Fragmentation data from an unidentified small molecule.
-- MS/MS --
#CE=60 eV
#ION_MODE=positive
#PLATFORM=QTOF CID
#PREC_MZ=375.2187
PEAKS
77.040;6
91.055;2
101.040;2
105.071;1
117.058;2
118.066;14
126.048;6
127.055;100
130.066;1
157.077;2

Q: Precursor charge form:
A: [M+H]+
Q: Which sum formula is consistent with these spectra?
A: C23H26N4O
Q: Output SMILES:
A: c1(CNC(=O)c2cnnc(-c3ccccc3)c2)ccccc1CN(C)C(C)C
